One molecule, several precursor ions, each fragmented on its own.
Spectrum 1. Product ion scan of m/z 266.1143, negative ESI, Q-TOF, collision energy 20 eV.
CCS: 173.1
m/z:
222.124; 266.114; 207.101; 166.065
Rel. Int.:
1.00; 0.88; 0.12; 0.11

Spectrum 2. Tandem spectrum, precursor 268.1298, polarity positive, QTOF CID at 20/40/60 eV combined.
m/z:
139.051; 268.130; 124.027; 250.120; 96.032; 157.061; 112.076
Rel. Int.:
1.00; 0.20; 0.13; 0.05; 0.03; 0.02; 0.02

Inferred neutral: 267.1216 from 266.1143 as [M-H]-; 267.1225 from 268.1298 as [M+H]+
- What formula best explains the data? C12H17N3O4
- Fragment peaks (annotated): from the [M-H]- precursor, 222.124 C11H16N3O2-
- SMILES: COc1cc(C(=O)N2CCCC(C(=O)O)C2)nn1C
